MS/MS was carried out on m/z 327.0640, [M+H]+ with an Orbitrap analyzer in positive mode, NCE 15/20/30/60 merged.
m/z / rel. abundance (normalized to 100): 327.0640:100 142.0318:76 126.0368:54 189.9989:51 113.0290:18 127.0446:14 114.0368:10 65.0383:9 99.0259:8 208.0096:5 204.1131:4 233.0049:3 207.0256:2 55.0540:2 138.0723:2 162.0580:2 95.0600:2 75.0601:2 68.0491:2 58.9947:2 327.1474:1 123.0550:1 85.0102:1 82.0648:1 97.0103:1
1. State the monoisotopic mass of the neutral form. 326.0570
2. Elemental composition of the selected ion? C11H17F2N2O3S2+
3. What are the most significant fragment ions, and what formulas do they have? 189.9989 C6H8NO2S2+, 127.0446 C6H9NS+, 126.0368 C6H8NS+, 114.0368 C5H8NS+, 113.0290 C5H7NS+
4. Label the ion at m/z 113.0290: C5H7NS+
5. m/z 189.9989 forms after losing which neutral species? C5H9F2NO
6. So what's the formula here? C11H16F2N2O3S2
7. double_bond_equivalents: 4
8. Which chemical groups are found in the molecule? amide, sulfonamide, thiazole
9. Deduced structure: C(=O)(NS(=O)(=O)CCc1scnc1C)C(C)C(C)(F)F
